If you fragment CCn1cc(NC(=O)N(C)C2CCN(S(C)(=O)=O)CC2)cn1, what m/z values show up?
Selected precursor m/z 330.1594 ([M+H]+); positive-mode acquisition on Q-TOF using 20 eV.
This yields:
major (over 30%) | 138.0670 [C6H8N3O+], 162.0590 [C6H12NO2S+], 193.1013 [C7H17N2O2S+], 330.1599 [C13H24N5O3S+]
moderate (5 to 30%) | 141.1031 [C7H13N2O+], 160.0433 [C6H10NO2S+], 219.0801 [C8H15N2O3S+]
minor (up to 5%) | 195.0972
